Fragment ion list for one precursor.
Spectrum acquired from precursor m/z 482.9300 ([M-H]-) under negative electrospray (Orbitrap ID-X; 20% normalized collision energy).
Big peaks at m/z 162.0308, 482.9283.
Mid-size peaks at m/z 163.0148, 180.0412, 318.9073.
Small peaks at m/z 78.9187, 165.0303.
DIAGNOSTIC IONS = 78.9187 = bromide
FORMULA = C16H14Br2N4O4
RDBE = 11
GROUPS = amide, phenol, aniline nitrogen, nitro, benzene ring, aryl bromide
SMILES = Cc1c(Br)cc(NCC(=O)NN=Cc2cc([N+](=O)[O-])ccc2O)cc1Br
NAME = L67
